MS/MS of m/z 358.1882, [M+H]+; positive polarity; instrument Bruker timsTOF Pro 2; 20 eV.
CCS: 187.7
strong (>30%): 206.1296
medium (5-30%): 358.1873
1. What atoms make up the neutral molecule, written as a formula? C18H23N5O3
2. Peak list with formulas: 206.1296 C11H16N3O+
3. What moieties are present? amide; methoxy; pyridine; pyrazole
4. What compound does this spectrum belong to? N-{2-[(dimethylcarbamoyl)methyl]-4,5,6,7-tetrahydro-2H-indazol-7-yl}-2-methoxypyridine-3-carboxamide
5. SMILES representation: COc1ncccc1C(=O)NC1CCCc2cn(CC(=O)N(C)C)nc21
